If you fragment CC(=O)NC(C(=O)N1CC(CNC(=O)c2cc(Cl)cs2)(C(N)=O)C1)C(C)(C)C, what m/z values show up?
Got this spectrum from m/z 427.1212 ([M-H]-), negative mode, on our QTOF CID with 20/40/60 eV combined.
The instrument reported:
[427.121]=100; [183.114]=35; [309.158]=17; [384.117]=13; [116.957]=7; [125.035]=6; [266.152]=6; [171.114]=5; [224.990]=3; [236.141]=3; [272.027]=3; [129.103]=2; [154.087]=2; [154.062]=2
CCS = 204.0
